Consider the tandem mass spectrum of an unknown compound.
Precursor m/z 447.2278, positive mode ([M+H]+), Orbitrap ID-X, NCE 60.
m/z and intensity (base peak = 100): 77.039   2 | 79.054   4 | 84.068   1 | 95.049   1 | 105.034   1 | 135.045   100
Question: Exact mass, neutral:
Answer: 446.2206
Question: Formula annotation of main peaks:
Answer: 135.045 C8H7O2+; 79.054 C6H7+
Question: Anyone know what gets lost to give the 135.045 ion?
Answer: C19H24N2O2
Question: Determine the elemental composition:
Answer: C27H30N2O4
Question: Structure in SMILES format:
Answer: OC(COc1ccc(-c2ccccc2)cc1)CN1CCN(Cc2ccc3c(c2)OCO3)CC1
